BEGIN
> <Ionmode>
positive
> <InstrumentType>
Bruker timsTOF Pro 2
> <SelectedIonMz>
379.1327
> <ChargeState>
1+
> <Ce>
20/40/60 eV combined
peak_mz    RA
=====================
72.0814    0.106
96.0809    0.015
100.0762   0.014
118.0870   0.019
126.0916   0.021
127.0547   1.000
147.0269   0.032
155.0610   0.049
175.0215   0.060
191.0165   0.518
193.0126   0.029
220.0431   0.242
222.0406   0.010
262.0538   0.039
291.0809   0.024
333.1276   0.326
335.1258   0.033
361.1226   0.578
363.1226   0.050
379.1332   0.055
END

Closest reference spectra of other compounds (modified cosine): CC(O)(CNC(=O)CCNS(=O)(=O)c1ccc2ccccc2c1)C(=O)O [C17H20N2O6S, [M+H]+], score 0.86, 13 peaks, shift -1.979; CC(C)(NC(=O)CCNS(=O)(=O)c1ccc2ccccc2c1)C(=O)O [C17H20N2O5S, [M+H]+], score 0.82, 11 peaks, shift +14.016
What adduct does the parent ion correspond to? [M+H]+
Assigned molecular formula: C18H22N2O5S
Contained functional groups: carboxylic acid, amide, sulfonamide, benzene ring
What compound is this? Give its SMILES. CC(C)(CNC(=O)CCNS(=O)(=O)c1ccc2ccccc2c1)C(=O)O
